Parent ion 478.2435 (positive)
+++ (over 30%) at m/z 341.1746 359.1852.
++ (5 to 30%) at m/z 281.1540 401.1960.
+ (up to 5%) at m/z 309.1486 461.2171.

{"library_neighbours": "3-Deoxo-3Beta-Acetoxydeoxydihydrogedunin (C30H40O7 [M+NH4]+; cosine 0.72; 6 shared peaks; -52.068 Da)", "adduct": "[M+NH4]+", "formula": "C25H32O8", "smiles": "COC(=O)C1(C)CCC(OC(C)=O)C2(C)c3c(O)cc(C(C)C)cc3C(=O)C(OC(C)=O)C12", "instrument": "Orbitrap ID-X", "collision_energy": "NCE 15"}
